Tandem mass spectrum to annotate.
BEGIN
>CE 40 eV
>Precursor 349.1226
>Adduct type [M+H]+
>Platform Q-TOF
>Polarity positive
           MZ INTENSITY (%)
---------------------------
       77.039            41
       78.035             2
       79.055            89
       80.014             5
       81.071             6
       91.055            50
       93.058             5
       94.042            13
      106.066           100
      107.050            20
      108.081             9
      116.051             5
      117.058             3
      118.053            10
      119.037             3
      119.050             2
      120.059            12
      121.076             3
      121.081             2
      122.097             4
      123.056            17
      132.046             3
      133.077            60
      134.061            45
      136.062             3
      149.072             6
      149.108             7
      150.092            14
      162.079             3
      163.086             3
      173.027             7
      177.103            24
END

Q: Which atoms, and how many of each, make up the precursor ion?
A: C17H21N2O4S+
Q: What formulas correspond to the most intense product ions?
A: 134.061 C8H8NO+; 133.077 C8H9N2+; 106.066 C7H8N+; 91.055 C7H7+; 79.055 C6H7+
Q: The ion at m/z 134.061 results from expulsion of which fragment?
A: C9H13NO3S
Q: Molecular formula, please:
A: C17H20N2O4S
Q: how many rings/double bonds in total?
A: 9
Q: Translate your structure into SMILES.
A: CS(=O)(=O)c1ccc(OCCNC(=O)C2(C#N)CC3(CC3)C2)cc1
